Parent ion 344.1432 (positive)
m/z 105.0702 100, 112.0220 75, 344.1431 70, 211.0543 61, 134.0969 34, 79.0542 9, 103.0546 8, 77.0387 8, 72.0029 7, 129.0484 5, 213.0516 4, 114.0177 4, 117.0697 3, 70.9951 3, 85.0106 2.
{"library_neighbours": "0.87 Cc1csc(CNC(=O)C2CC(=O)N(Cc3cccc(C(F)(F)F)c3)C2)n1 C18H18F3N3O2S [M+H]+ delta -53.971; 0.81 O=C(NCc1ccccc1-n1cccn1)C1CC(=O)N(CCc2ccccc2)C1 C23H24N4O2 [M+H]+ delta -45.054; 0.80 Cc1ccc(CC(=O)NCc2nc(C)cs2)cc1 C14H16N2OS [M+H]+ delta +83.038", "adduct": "[M+H]+", "formula": "C18H21N3O2S", "diagnostic_ions": "77.0387 = phenyl", "smiles": "Cc1csc(CNC(=O)C2CC(=O)N(CCc3ccccc3)C2)n1", "instrument": "Bruker timsTOF Pro 2", "collision_energy": "20/40/60 eV combined", "ccs": "174.0"}
